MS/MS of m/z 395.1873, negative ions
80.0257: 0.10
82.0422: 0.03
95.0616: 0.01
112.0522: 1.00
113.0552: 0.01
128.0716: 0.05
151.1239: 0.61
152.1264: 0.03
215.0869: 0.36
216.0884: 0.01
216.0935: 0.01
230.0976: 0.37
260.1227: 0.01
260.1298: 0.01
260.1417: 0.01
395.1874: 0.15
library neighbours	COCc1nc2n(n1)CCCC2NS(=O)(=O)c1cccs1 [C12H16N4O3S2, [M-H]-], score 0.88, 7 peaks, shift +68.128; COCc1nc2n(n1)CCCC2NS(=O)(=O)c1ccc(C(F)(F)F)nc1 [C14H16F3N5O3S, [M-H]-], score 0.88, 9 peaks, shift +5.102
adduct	[M-H]-
formula	C17H28N6O3S
groups	methoxy; sulfonamide; pyrazole
smiles	COCc1nc2n(n1)CCCC2NS(=O)(=O)c1c(C)nn(CC(C)C)c1C
instrument	Bruker timsTOF Pro 2
collision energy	40 eV
ccs	194.5
